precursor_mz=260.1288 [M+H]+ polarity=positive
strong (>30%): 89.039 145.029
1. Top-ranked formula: C15H17NO3
2. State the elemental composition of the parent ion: C15H18NO3+
3. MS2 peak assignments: 145.029 C9H5O2+, 89.039 C7H5+
4. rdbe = 8
5. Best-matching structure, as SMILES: COC1CCCN(C(=O)c2cc3ccccc3o2)C1
6. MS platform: Bruker timsTOF Pro 2
7. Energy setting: 60 eV
8. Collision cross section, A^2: 157.3
